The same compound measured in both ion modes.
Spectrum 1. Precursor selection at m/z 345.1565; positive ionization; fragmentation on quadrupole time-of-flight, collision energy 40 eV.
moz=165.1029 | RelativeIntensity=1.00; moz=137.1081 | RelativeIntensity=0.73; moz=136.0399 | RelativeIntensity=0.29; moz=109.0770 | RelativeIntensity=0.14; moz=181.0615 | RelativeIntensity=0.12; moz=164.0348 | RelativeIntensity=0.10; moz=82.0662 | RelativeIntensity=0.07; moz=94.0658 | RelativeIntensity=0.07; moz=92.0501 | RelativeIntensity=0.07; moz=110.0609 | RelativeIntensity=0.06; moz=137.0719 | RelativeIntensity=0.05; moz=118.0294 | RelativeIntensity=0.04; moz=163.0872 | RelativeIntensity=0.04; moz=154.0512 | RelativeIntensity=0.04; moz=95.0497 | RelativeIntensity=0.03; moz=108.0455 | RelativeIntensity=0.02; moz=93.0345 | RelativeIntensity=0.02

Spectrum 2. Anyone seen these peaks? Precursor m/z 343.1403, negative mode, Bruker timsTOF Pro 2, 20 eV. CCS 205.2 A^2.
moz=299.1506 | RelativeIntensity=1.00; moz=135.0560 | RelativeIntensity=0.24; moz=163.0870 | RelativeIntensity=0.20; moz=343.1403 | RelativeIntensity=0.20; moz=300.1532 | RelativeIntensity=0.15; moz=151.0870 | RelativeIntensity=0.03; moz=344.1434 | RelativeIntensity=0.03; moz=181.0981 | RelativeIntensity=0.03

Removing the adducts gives 344.1492 from 345.1565 as [M+H]+; 344.1476 from 343.1403 as [M-H]-.
1. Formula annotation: C17H20N4O4
2. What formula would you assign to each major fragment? from the [M-H]- precursor, 299.1506 C16H19N4O2-; 163.0870 C9H11N2O-; 151.0870 C8H11N2O-; 135.0560 C7H7N2O-
3. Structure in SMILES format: C(=O)(O)c1ccc(C(=O)NCc2c(CC)c(CC)n[nH]c2=O)nc1C
